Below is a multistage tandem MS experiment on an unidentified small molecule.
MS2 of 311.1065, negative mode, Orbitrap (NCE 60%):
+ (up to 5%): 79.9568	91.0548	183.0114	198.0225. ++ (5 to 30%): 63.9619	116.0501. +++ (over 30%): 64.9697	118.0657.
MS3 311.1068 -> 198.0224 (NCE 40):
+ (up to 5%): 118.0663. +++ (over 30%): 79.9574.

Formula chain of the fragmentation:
C14H19N2O4S- -(C6H11NO)-> C8H8NO3S-
1. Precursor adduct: [M-H]-
2. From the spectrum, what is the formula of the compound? C14H20N2O4S
3. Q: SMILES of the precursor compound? CC1CCCN1S(=O)(=O)NC(Cc1ccccc1)C(=O)O
